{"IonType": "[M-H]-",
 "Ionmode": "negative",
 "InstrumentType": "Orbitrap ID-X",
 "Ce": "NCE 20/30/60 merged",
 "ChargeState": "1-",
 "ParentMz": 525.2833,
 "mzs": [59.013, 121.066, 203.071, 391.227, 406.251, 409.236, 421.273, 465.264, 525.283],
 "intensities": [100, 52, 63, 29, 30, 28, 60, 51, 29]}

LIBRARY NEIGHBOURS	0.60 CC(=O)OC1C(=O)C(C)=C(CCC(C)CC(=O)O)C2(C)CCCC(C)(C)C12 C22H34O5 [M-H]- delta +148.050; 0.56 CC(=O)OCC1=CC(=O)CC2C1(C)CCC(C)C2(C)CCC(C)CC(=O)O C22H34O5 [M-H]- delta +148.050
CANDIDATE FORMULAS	C27H46N2O4S2 (+1.3 ppm), C22H44ClF5N4S (+2.0 ppm), C17H36F6N10O2 (-4.0 ppm), C31H42O7 (-4.7 ppm); 106 CHNOPSFCl formulas within 5 ppm
FORMULA	C31H42O7
FRAGMENTS	465.264 C29H37O5-, 421.273 C28H37O3-, 409.236 C26H33O4-, 406.251 C27H34O3-, 391.227 C26H31O3-, 203.071 C12H11O3-, 121.066 C8H9O-, 59.013 C2H3O2-
RDBE	11
